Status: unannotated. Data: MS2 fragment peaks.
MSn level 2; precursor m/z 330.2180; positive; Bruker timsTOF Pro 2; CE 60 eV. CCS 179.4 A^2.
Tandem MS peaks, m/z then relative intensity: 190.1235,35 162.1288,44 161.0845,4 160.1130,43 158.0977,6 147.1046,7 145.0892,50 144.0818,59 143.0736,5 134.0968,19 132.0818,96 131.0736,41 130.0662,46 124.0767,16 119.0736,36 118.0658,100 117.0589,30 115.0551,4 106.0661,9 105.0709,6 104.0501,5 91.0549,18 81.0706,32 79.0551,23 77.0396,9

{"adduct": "[M+H]+", "neutral_mass": "329.2103", "precursor_ion": "C19H28N3O2+", "formula": "C19H27N3O2", "smiles": "CC(NC(=O)N1CCCC2CC21)c1ccccc1N1CCOCC1"}
